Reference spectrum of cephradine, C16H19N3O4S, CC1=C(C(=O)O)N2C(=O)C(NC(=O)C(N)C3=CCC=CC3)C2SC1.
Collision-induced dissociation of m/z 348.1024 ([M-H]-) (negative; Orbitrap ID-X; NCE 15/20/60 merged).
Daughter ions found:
strong (>30%): 314.114 [C16H16N3O4-] 270.124 [C15H16N3O2-] 235.054 [C11H11N2O2S-]
medium (5-30%): 258.124 [C14H16N3O2-] 189.066 [C10H9N2O2-] 158.027 [C6H8NO2S-] 112.040 [C5H6NO2-] 41.998 [CNO-]
